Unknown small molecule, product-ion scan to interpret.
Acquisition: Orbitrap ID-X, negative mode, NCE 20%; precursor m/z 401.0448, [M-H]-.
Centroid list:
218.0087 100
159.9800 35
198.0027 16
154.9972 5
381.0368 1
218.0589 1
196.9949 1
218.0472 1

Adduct [M-H]- -> M = 401.0448 + 1.0073 = 402.0521 Da
Tolerance 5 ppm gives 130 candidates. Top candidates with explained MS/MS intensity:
C16H16F2N2O4S2 +0.3 ppm, 100%
C14H10F4N6O2S -0.3 ppm, 100%
C19H13ClF2N4S +0.8 ppm, 100%
C12H12F5N4O4P +1.1 ppm, 100%
Tie-break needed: C16H16F2N2O4S2 = C14H10F4N6O2S on fragment coverage. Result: C16H16F2N2O4S2 (+0.3 ppm, RDBE 9).
The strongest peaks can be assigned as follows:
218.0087 C8H6F2NO2S-, loss of C8H9NO2S
198.0027 C8H5FNO2S-, loss of C8H10FNO2S
159.9800 C6H2F2OS-, loss of C10H13N2O3S
154.9972 C7H4FOS-, loss of C9H11FN2O3S
Cleaved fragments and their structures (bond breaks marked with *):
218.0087 *Sc1cc(F)c(OCC(N)=O)c(F)c1
159.9800 *Oc1c(F)cc(S*)cc1F
Class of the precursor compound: Benzenesulfonamides
Which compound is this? PEPA, C16H16F2N2O4S2, SMILES NC(=O)COc1c(F)cc(SCCNS(=O)(=O)c2ccccc2)cc1F.
